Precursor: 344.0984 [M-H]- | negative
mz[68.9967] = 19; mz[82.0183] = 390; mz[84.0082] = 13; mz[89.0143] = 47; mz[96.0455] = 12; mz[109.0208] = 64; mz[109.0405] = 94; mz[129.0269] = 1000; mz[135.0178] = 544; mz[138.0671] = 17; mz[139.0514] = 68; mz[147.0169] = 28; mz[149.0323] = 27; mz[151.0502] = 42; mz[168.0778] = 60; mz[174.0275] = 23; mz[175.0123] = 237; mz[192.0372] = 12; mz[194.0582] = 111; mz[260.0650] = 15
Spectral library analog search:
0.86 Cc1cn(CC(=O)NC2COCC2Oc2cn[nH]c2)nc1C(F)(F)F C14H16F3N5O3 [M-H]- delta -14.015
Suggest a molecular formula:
C13H14F3N5O3
Key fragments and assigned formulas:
194.0582 C8H8N3O3-, 175.0123 C6H2F3N2O-, 135.0178 C4H2F3N2-, 129.0269 C5H3F2N2-, 109.0405 C5H5N2O-
Anyone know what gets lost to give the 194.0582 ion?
C5H5F3N2
Structure, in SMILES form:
O=C(Cn1ccc(C(F)(F)F)n1)NC1COCC1Oc1cn[nH]c1
Instrument:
Bruker timsTOF Pro 2
Energy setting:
40 eV
Collision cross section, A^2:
172.0
